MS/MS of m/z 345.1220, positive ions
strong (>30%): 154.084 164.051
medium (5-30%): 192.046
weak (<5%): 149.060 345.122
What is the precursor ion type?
[M+H]+
Empirical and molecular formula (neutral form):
C16H16F4N2O2
Precursor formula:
C16H17F4N2O2+
Anyone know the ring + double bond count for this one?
8
2D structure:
O=C1Nc2ccc(F)cc2C1CC(=O)N1CCCC(C(F)(F)F)C1
Which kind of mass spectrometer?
Orbitrap ID-X
Collision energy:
NCE 30%
